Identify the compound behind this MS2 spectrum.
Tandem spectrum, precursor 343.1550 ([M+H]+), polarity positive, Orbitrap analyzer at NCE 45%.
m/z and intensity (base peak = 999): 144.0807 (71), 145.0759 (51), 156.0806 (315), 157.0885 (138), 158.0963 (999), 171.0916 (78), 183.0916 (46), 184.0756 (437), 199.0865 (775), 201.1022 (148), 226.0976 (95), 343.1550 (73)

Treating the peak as [M+H]+ leaves a neutral of 343.1550 - 1.0073 = 342.1477 Da.
Only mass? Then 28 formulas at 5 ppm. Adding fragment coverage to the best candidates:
C11H16F2N10O +0.2 ppm, 100%
C21H18N4O -1.0 ppm, 100%
C13H20ClFN8 -1.8 ppm, 99%
C18H19FN4O2 -4.3 ppm, 100%
C9H21F2N8O2P -4.7 ppm, 98%
Rather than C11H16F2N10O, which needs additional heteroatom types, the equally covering C21H18N4O is selected (-1.0 ppm, RDBE 15).
Major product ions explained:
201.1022 C12H13N2O+, loss of C9H6N2
199.0865 C12H11N2O+, loss of C9H8N2
184.0756 C12H10NO+, loss of C9H9N3
158.0963 C11H12N+, loss of C10H7N3O
156.0806 C11H10N+, loss of C10H9N3O
Portions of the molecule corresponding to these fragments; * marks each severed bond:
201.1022 *NC(=O)c1cc2cc(C)ccc2nc1C
199.0865 *NC(=O)c1cc2cc(C)ccc2nc1C
184.0756 *C(=O)c1cc2cc(C)ccc2nc1C
158.0963 *c1cc2cc(C)ccc2nc1C
Final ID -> Cc1ccc2nc(C)c(C(=O)NN=Cc3c[nH]c4ccccc34)cc2c1 | C21H18N4O
